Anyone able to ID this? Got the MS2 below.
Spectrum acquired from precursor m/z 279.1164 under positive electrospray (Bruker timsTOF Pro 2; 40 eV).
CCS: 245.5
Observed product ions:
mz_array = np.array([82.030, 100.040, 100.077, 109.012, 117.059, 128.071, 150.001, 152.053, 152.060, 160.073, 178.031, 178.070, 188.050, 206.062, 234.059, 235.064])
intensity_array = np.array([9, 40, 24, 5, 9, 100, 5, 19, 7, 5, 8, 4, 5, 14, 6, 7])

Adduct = [M+H]+
Fragments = 128.071 C6H10NO2+, 100.077 C5H10NO+, 100.040 C4H6NO2+
Formula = C14H18N2O2S
Rdbe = 7
Smiles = CCNC(=O)CCC(=O)N1CCSc2ccccc21
